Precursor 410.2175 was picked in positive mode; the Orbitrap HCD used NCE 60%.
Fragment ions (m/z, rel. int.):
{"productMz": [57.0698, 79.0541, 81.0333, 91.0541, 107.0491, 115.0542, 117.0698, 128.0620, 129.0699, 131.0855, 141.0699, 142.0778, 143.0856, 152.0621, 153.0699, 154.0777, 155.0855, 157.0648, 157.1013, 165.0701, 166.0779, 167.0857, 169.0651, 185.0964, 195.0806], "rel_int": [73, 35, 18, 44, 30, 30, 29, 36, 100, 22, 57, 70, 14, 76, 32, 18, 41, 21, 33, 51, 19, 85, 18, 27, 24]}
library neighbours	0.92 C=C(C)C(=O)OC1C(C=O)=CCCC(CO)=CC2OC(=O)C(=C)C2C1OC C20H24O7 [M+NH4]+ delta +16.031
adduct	[M+NH4]+
formula	C21H28O7
diagnostic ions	57.0698 = butyl cation
class	Lipids and lipid-like molecules > Prenol lipids > Terpene lactones
np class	Terpenoids > Sesquiterpenoids
smiles	C=C1C(=O)OC2C=C(CO)CCC=C(C=O)C(OC)C(OC(=O)C(C)CC)C12
reported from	Lecocarpus lecocarpoides, Acanthospermum hispidum
